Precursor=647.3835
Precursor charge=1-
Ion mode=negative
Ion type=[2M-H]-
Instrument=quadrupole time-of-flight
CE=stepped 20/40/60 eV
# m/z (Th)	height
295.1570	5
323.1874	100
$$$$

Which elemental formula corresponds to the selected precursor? C38H47N8O2-. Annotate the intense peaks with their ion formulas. 323.1874 C19H23N4O-; 295.1570 C17H19N4O-. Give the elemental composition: C19H24N4O. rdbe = 10. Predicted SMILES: c1cnccc1-c1cc(C2CCN(C(=O)C3(C)CCC3)CC2)n[nH]1.
